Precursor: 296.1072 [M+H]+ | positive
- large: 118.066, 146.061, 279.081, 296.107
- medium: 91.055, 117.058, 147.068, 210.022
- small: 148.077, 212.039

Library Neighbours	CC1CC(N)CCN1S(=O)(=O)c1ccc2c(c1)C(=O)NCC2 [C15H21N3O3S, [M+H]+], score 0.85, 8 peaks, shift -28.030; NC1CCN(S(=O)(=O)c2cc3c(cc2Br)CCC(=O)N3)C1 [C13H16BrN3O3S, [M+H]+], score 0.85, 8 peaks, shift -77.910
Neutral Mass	295.0991
Formula	C13H17N3O3S
Precursor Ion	C13H18N3O3S+
Fragments	279.081 C13H15N2O3S+, 212.039 C9H10NO3S+, 210.022 C9H8NO3S+, 147.068 C9H9NO+, 146.061 C9H8NO+, 118.066 C8H8N+, 117.058 C8H7N+, 91.055 C7H7+
Neutral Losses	H3N (ammonia) to 279.081
Diagnostic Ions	91.055 = benzyl/tropylium
Name	7-[(3-aminopyrrolidin-1-yl)sulfonyl]-1,2,3,4-tetrahydroisoquinolin-1-one
Smiles	NC1CCN(S(=O)(=O)c2ccc3c(c2)C(=O)NCC3)C1
Instrument	Bruker timsTOF Pro 2
Collision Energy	stepped 20/40/60 eV
